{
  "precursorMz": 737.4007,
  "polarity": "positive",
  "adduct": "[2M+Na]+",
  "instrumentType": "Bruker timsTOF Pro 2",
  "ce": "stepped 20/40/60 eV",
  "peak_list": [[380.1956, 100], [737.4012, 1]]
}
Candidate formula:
C20H27N3O3
Which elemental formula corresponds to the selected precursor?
C40H54N6NaO6+
What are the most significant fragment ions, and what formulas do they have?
380.1956 C20H27N3NaO3+
